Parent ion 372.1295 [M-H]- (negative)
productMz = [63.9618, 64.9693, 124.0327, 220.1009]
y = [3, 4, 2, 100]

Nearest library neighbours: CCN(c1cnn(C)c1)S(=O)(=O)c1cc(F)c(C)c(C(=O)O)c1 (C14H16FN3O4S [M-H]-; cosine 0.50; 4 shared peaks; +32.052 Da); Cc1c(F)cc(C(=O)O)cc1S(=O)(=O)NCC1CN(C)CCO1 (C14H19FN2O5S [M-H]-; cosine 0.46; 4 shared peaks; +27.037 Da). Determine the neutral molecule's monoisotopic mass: 373.1359. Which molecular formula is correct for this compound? C17H24FNO5S. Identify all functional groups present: carboxylic acid, sulfonamide, benzene ring, piperidine, aryl fluoride. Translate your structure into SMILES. Cc1cc(C(=O)O)c(F)c(S(=O)(=O)N2CCC(OCC(C)C)CC2)c1. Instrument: Bruker timsTOF Pro 2. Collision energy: 40 eV. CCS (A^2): 207.2.
